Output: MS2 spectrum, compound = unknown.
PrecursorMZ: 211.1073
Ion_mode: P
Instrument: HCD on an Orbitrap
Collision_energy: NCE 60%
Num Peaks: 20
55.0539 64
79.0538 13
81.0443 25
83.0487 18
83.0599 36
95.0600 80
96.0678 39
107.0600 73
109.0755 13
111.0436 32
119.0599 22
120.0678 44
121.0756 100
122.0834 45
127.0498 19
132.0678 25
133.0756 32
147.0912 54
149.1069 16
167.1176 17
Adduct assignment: [M+H]+. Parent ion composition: C10H15N2O3+. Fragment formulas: 121.0756 C7H9N2+, 107.0600 C6H7N2+, 95.0600 C5H7N2+. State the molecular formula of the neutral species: C10H14N2O3. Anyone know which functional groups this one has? carboxylic acid, imidazole. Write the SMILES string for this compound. C1CCOC(c2nccn2C)C1C(=O)O.
